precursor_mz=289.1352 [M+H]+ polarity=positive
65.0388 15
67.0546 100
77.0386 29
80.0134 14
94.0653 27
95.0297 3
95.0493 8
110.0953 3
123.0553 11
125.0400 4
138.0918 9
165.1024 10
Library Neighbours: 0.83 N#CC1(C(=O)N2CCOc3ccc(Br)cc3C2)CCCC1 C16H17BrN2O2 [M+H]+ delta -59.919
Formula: C16H17FN2O2
Fragments: 165.1024 C9H13N2O+, 138.0918 C8H12NO+, 123.0553 C6H7N2O+, 94.0653 C6H8N+, 80.0134 C4H2NO+, 77.0386 C6H5+, 67.0546 C5H7+, 65.0388 C5H5+
Smiles: N#CC1(C(=O)N2CCOc3c(F)cccc3C2)CCCC1
Instrument: Bruker timsTOF Pro 2
Collision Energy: 60 eV
Ccs: 164.3
